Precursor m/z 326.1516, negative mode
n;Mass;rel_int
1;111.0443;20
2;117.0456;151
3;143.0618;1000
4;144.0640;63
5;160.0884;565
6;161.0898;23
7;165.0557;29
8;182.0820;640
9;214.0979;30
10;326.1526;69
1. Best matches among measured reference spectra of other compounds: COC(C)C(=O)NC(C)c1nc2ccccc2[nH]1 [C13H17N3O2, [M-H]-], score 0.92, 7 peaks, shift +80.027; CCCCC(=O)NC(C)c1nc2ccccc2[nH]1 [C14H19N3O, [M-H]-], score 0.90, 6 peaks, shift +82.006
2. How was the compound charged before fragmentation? [M-H]-
3. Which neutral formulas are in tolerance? C18H21N3O3 (+1.8 ppm), C10H26ClN7OS (-5.9 ppm), C11H26FN5OS2 (+7.9 ppm); 36 CHNOPSFCl formulas within 10 ppm
4. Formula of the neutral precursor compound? C18H21N3O3
5. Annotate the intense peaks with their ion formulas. 214.0979 C12H12N3O-, 182.0820 C9H12NO3-, 160.0884 C9H10N3-, 143.0618 C9H7N2-, 117.0456 C7H5N2-
6. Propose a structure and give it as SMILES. CC(NC(=O)C1CC2(CC(C(=O)O)C2)C1)c1nc2ccccc2[nH]1
7. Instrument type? Bruker timsTOF Pro 2
8. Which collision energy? 40 eV
9. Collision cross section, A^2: 179.0
